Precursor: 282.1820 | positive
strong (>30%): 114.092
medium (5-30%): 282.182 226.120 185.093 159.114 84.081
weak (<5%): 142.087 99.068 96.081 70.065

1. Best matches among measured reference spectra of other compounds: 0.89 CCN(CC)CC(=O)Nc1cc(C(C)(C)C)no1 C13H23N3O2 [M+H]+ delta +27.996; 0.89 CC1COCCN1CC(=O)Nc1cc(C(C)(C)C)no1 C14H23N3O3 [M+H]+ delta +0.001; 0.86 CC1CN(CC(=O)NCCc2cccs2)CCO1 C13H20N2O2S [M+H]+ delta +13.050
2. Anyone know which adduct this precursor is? [M+H]+
3. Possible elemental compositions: C11H24FN3O4 (-1.3 ppm), C14H23N3O3 (+2.8 ppm), C12H28NO4P (-3.1 ppm), C12H20FN7 (-6.0 ppm), C14H23F4N (-6.9 ppm); 11 CHNOPSFCl formulas within 10 ppm
4. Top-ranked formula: C14H23N3O3
5. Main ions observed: 226.120 C10H16N3O3+, 159.114 C7H15N2O2+, 142.087 C7H12NO2+, 114.092 C6H12NO+, 96.081 C6H10N+, 84.081 C5H10N+, 70.065 C4H8N+
6. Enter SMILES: CC1CN(CC(=O)Nc2cc(C(C)(C)C)no2)CCO1
7. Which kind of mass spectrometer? Bruker timsTOF Pro 2
8. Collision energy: 20/40/60 eV combined
9. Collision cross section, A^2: 176.0
